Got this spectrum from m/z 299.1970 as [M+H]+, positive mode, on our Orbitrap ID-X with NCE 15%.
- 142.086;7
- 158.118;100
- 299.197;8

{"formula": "C15H26N2O4", "precursor_ion": "C15H27N2O4+", "fragments": "158.118 C8H16NO2+, 142.086 C7H12NO2+", "smiles": "CC(C)(C)C(=O)NCC(=O)N1CCC(CCC(=O)O)CC1"}
